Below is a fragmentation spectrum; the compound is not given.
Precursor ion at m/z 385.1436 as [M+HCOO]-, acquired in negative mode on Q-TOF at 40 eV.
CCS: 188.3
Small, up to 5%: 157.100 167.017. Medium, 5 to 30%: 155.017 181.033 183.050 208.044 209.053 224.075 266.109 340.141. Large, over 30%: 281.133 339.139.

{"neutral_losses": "CH2O2 (formic acid from the adduct) to 339.139", "formula": "C16H24N2O4S", "smiles": "CC(c1ccc(S(C)(=O)=O)cc1)N1CCC(NC(=O)CO)CC1", "name": "2-hydroxy-N-{1-[1-(4-methanesulfonylphenyl)ethyl]piperidin-4-yl}acetamide"}
